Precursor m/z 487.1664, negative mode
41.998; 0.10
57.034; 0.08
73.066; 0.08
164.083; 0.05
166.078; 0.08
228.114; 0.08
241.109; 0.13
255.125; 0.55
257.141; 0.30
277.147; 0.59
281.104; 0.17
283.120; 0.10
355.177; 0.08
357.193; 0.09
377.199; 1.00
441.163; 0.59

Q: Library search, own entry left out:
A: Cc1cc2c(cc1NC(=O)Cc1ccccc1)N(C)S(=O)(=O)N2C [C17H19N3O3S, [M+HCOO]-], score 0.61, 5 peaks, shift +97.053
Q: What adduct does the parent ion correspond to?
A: [M+HCOO]-
Q: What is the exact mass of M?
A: 442.1686
Q: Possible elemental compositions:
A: C19H27FN4O5S (-1.0 ppm), C17H30O13 (-1.0 ppm), C13H28FN8O4PS (+1.4 ppm), C20H33Cl2FO5 (-1.6 ppm), C11H27Cl2F3N10O (-3.7 ppm); 106 CHNOPSFCl formulas within 5 ppm
Q: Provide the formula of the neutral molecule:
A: C19H27FN4O5S
Q: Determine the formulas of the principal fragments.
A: 441.163 C19H26FN4O5S-; 377.199 C19H26FN4O3-; 277.147 C14H18FN4O-; 257.141 C14H17N4O-; 255.125 C14H15N4O-
Q: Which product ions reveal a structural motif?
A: 41.998 = cyanate
Q: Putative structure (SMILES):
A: CN1c2cc(F)c(NC(=O)C3CCCN(C(=O)OC(C)(C)C)C3)cc2N(C)S1(=O)=O
Q: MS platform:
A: Orbitrap ID-X, MSn scans merged into one pseudo-MS2
Q: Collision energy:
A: merged NCE 15/20/40/60
